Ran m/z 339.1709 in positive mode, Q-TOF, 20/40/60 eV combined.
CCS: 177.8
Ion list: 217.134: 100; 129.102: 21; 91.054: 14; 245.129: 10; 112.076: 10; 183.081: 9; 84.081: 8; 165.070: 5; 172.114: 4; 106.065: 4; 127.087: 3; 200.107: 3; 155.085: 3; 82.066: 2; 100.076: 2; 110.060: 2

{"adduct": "[M+H]+", "formula": "C20H22N2O3", "precursor_ion": "C20H23N2O3+", "fragments": "245.129 C14H17N2O2+; 217.134 C13H17N2O+; 129.102 C6H13N2O+; 112.076 C6H10NO+; 91.054 C7H7+", "diagnostic_ions": "91.054 = benzyl/tropylium; 84.081 = tetrahydropyridinium (piperidine type)", "groups": "amide; benzene ring; piperidine", "smiles": "NC(=O)C1CCCN(C(=O)C(Oc2ccccc2)c2ccccc2)C1"}
